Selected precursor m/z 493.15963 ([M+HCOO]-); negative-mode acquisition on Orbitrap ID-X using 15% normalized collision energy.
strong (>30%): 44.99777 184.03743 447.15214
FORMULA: C23H23F3N2O4
FRAGMENTS: 447.15214 C23H22F3N2O4-, 184.03743 C9H5F3N-
NAME: TG6-10-1
SMILES: COc1cc(C=CC(=O)NCCn2c(C(F)(F)F)cc3ccccc32)cc(OC)c1OC
